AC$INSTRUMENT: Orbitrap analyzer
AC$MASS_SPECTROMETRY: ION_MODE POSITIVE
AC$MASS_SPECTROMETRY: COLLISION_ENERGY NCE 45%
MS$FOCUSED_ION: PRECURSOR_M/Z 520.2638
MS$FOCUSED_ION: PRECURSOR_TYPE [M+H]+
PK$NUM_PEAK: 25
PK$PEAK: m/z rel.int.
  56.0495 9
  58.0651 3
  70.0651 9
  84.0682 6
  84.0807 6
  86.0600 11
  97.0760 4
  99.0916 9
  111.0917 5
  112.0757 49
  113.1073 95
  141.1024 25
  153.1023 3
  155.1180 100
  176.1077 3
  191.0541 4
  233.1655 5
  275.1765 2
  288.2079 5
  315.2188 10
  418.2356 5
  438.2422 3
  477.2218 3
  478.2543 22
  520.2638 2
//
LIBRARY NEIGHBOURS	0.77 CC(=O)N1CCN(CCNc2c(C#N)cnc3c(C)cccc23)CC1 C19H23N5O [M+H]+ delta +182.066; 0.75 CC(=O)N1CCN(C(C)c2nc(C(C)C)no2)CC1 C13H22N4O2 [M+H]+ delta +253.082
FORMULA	C25H32F3N7O2
PRECURSOR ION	C25H33F3N7O2+
FRAGMENTS	155.1180 C8H15N2O+, 113.1073 C6H13N2+, 112.0757 C6H10NO+
CLASS	Organoheterocyclic compounds > Piperidines > Phenylpiperidines
SMILES	CC(=O)N1CCN(CCOc2ccc(C3CCN(C4=Nn5c(nnc5C(F)(F)F)CC4)CC3)cc2)CC1
